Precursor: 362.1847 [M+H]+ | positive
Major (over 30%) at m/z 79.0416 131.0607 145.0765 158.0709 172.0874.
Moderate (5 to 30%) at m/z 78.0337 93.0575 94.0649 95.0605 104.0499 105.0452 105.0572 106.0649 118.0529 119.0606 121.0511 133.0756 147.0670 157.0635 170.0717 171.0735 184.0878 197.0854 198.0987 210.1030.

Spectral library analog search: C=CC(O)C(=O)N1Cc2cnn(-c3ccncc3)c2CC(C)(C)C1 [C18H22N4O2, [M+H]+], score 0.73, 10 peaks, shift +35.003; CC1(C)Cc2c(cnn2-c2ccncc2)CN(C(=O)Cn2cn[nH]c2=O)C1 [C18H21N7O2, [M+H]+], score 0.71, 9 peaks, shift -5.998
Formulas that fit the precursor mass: C15H28N3O5P (+2.1 ppm), C18H19N9 (+3.0 ppm), C12H26F3N5O2S (+4.1 ppm), C13H25FN7O2P (-4.7 ppm); 55 CHNOPSFCl formulas within 10 ppm
Molecular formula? C18H19N9
Molecular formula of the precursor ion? C18H20N9+
Major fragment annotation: 172.0874 C10H10N3+; 158.0709 C9H8N3+; 145.0765 C9H9N2+; 95.0605 C5H7N2+; 79.0416 C5H5N+
Unsaturation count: 14
What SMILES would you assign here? C1c2cnn(-c3ccncc3)c2CC(C)(C)CN1c1nccn2nnnc12
Instrument: Bruker timsTOF Pro 2
Collision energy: 60 eV
Collision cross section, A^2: 191.5
